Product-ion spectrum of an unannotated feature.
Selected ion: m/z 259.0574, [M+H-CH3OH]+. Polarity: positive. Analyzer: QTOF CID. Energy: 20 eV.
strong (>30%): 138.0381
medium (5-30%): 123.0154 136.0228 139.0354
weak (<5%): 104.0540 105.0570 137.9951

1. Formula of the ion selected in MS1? C10H15N2O2S2+
2. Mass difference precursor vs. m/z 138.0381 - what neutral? C3H7NO2S
3. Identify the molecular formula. C11H18N2O3S2
4. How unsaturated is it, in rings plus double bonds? 4
5. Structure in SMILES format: COC(C)CS(=O)(=O)NC(c1nccs1)C1CC1
6. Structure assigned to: N-[cyclopropyl(1,3-thiazol-2-yl)methyl]-2-methoxypropane-1-sulfonamide
